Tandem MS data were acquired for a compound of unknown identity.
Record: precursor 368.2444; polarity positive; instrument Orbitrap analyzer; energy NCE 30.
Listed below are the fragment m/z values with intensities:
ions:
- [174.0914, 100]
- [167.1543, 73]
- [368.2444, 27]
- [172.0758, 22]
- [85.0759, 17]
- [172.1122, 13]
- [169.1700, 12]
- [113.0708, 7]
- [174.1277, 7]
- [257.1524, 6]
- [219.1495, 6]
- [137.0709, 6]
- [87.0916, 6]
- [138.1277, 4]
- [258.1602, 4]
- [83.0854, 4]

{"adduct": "[M+H]+", "neutral_mass": "367.2372", "precursor_ion": "C21H30N5O+", "fragments": "169.1700 C10H21N2+; 167.1543 C10H19N2+; 138.1277 C9H16N+; 137.0709 C7H9N2O+; 83.0854 C6H11+", "formula": "C21H29N5O", "rdbe": "10", "groups": "amide, tertiary amine, benzene ring, piperidine", "smiles": "CCc1ccc(-n2cc(C(=O)N3CCC(N4CCCCC4)CC3)nn2)cc1"}
